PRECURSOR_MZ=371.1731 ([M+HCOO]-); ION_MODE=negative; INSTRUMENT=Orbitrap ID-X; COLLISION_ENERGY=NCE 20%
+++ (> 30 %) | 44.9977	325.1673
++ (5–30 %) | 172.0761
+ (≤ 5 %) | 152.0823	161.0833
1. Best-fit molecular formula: C18H22N4O2
2. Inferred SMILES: CCc1nn(C)cc1C(=O)NC1CCC(=O)NC1c1ccccc1
